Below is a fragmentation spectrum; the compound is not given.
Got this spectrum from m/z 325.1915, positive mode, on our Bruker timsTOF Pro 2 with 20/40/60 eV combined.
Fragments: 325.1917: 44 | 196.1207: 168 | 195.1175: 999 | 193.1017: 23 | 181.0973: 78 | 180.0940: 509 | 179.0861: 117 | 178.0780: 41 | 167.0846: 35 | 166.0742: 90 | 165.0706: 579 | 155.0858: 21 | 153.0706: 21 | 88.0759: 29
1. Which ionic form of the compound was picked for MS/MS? [M+H]+
2. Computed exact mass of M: 324.1838
3. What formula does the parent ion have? C20H25N2O2+
4. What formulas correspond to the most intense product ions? 195.1175 C15H15+, 180.0940 C14H12+, 179.0861 C14H11+
5. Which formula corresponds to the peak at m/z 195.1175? C15H15+
6. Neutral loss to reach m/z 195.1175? C5H10N2O2
7. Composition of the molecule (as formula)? C20H24N2O2
8. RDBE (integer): 10
9. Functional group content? alcohol; urea; benzene ring
10. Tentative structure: Cc1cccc(C(NC(=O)N2CCC2CO)c2cccc(C)c2)c1
